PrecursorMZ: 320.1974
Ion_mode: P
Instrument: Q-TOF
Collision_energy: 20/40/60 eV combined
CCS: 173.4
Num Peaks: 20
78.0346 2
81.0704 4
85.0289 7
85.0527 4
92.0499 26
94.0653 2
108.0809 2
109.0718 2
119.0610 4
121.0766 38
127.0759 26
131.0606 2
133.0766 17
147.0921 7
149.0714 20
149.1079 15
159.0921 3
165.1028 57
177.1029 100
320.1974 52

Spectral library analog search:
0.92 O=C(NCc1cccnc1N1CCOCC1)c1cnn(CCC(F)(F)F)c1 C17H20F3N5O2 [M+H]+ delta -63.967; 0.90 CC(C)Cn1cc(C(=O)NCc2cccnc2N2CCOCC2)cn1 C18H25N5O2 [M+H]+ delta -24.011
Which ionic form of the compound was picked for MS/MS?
[M+H]+
Formulas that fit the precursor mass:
C17H25N3O3 (+1.7 ppm), C12H26ClN7O (+4.3 ppm), C12H23F2N7O (-9.7 ppm); 16 CHNOPSFCl formulas within 10 ppm
Give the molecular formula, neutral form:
C17H25N3O3
Ion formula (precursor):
C17H26N3O3+
Canonical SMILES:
O=C(CCC1CCCO1)NCc1cccnc1N1CCOCC1
